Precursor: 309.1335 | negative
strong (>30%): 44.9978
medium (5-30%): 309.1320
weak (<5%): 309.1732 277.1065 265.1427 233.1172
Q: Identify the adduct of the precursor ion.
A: [M+HCOO]-
Q: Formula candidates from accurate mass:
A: C9H21N4O3P (+0.6 ppm), C16H21FS (+1.9 ppm), C13H22F2OS (-2.4 ppm), C15H20O4 (-3.3 ppm); 6 CHNOPSFCl formulas within 5 ppm
Q: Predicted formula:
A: C15H20O4
Q: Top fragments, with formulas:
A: 44.9978 CHO2-
Q: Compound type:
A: Lipids and lipid-like molecules > Prenol lipids > Terpene lactones
Q: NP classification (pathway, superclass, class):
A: Terpenoids > Sesquiterpenoids > Pseudoguaiane sesquiterpenoids
Q: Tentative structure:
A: OC1C(=O)CC2C(C)CC3OC(=O)C(=C)C3CC12C
Q: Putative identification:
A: Peruvinine
Q: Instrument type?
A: Orbitrap ID-X
Q: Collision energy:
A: NCE 20
